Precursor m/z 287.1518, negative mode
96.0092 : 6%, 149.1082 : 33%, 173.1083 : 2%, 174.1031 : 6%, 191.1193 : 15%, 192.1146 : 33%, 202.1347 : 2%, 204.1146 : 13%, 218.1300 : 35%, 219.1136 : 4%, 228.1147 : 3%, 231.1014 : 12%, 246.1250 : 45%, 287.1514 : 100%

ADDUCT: [M-H]-
NEUTRAL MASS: 288.1586
FORMULA: C15H20N4O2
PRECURSOR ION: C15H19N4O2-
FRAGMENTS: 246.1250 C13H16N3O2-, 192.1146 C10H14N3O-, 149.1082 C9H13N2-
NEUTRAL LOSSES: C2H3N (acetonitrile) to 246.1250
SMILES: Cc1cc(CNC(=O)c2cc(C3CCCCC3)n[nH]2)on1
INSTRUMENT: Bruker timsTOF Pro 2
COLLISION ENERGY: stepped 20/40/60 eV
CCS: 179.5
